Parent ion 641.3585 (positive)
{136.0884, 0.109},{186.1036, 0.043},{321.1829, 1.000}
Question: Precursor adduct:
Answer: [2M+H]+
Question: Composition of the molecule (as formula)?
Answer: C18H20N6
Question: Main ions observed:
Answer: 321.1829 C18H21N6+; 186.1036 C11H12N3+; 136.0884 C7H10N3+
Question: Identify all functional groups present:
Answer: benzene ring, pyrimidine
Question: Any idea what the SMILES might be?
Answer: Cc1ccnc(N2CCn3c(CCc4ccccc4)nnc3C2)n1
Question: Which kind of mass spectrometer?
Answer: Bruker timsTOF Pro 2
Question: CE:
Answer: stepped 20/40/60 eV
Question: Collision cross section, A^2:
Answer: 259.9
